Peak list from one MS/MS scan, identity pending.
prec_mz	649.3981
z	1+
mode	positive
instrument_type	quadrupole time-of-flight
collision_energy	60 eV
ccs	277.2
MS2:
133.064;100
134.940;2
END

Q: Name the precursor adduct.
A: [2M+H]+
Q: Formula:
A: C19H24N4O
Q: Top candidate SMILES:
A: c1cc(C(=O)N2CCC(c3n[nH]c(C4CC4)n3)CC2)c(C)cc1C
